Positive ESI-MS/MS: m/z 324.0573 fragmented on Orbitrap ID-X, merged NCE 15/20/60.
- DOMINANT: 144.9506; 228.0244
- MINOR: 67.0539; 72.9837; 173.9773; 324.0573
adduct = [M+H]+
neutral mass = 323.0495
candidate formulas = C14H14ClN3O2S (+1.5 ppm), C20H6FN3O (+1.7 ppm), C11H12ClF6NO (-3.5 ppm), C12H10F5N3S (-4.8 ppm); 45 CHNOPSFCl formulas within 5 ppm
formula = C14H14ClN3O2S
smiles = c1(OC2CCCN(C(=O)c3ccc(Cl)s3)C2)cnccn1
